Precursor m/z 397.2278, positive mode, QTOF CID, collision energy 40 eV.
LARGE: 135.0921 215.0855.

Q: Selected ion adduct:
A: [M+H]+
Q: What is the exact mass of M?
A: 396.2195
Q: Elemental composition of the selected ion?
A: C19H33N4O3S+
Q: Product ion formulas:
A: 135.0921 C8H11N2+
Q: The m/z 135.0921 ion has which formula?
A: C8H11N2+
Q: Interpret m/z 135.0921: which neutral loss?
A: C11H22N2O3S
Q: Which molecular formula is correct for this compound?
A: C19H32N4O3S
Q: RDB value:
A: 6
Q: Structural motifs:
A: lactam; sulfone; tertiary amine; piperidine; pyrazole
Q: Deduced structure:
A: N1(C2CCCN(Cc3c(C)nn(CCS(C)(=O)=O)c3C)C2)CCCCC1=O
